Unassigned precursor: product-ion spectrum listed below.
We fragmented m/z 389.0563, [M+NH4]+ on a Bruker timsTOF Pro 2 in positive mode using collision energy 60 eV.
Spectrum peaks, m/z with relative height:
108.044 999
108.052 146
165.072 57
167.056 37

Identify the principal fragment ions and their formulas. 108.044 C6H6NO+. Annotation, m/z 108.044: C6H6NO+. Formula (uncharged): C15H14ClNO6S. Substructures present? carboxylic acid; methoxy; aniline nitrogen; sulfonamide; benzene ring; aryl chloride. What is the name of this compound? 2-[4-(4-chloro-3-methoxybenzenesulfonamido)phenoxy]acetic acid. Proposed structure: COc1cc(S(=O)(=O)Nc2ccc(OCC(=O)O)cc2)ccc1Cl.
